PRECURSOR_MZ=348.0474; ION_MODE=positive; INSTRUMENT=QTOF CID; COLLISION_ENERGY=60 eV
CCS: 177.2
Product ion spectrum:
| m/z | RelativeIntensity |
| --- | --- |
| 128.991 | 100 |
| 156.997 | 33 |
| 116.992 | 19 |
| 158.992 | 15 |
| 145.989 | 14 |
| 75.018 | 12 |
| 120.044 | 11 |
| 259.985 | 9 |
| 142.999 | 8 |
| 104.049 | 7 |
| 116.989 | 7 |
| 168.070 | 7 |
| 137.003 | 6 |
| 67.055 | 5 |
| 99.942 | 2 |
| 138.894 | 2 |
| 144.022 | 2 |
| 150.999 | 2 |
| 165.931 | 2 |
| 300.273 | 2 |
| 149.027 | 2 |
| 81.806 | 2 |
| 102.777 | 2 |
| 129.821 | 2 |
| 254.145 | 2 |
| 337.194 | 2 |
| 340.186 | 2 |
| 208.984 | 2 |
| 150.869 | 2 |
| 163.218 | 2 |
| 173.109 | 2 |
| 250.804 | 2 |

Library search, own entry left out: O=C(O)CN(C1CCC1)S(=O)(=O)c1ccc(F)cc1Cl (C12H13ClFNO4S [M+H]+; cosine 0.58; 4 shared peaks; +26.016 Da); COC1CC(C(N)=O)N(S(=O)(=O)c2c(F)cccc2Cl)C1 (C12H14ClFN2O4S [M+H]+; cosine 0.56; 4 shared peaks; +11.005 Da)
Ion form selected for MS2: [M+H]+
MONOISOTOPIC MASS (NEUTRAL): 347.0394
Elemental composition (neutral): C14H15ClFNO4S
Elemental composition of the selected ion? C14H16ClFNO4S+
Single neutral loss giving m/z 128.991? C8H13NO4S
In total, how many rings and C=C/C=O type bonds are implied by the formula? 7
Putative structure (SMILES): O=C(O)C1C2CCCC2CN1S(=O)(=O)c1ccc(F)cc1Cl
